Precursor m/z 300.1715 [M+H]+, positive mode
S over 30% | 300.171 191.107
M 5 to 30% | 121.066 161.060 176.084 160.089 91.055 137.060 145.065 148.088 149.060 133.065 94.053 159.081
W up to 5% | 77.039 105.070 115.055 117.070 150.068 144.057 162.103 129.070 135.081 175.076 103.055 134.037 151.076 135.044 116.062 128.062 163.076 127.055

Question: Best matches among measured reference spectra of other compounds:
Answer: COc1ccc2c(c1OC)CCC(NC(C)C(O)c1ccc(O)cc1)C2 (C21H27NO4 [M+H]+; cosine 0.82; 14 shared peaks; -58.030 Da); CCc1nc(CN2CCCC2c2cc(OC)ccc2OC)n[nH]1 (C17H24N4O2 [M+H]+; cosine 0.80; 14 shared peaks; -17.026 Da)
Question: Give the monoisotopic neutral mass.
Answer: 299.1634
Question: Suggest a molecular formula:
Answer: C17H21N3O2
Question: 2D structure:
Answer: COc1ccc(OC)c(C2CCCN2Cc2ncccn2)c1
Question: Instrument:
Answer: Bruker timsTOF Pro 2
Question: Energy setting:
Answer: stepped 20/40/60 eV
Question: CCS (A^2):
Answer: 167.9
